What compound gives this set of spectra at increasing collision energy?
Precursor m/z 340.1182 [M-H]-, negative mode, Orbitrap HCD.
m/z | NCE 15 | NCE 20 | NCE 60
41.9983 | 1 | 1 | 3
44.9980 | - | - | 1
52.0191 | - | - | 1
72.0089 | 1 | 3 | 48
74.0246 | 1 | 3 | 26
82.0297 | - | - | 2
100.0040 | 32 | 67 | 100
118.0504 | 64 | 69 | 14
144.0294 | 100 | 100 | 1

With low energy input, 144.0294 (C5H6NO4-) is the prominent product ion; with high energy input, 100.0040 (C3H2NO3-) is.
1. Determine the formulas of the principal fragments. 144.0294 C5H6NO4-, 118.0504 C4H8NO3-, 100.0040 C3H2NO3-, 74.0246 C2H4NO2-, 72.0089 C2H2NO2-
2. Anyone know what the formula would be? C19H19NO5
3. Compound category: Fluorenes
4. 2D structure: CC(O)C(NC(=O)OCC1c2ccccc2-c2ccccc21)C(=O)O
5. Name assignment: Fmoc-D-allo-Thr-OH
